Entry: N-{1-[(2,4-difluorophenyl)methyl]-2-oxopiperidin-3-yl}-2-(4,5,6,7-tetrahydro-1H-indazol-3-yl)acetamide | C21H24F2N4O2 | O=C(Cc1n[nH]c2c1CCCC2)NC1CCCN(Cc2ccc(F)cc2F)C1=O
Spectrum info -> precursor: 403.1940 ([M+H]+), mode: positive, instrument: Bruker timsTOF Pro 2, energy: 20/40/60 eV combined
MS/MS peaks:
- DOMINANT [over 30%]: 403.195 [C21H25F2N4O2+],163.088,241.116 [C12H15F2N2O+],135.093,127.036 [C7H5F2+]
- INTERMEDIATE [5 to 30%]: 196.094 [C11H12F2N+],385.185 [C21H23F2N4O+]
- MINOR [up to 5%]: 107.062,223.105 [C12H13F2N2+]
CCS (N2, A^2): 194.1
